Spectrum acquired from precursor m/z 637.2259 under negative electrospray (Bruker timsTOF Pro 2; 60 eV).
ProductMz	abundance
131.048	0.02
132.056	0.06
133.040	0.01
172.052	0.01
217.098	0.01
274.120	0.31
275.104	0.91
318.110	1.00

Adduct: [2M-H]-
Formula: C15H17N3O5
Precursor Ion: C30H33N6O10-
Fragments: 318.110 C15H16N3O5-, 275.104 C14H15N2O4-, 274.120 C14H16N3O3-
Rdbe: 9
Groups: amide; benzene ring
Smiles: O=C(COCC1CCCO1)Nc1cccc(-c2noc(=O)[nH]2)c1
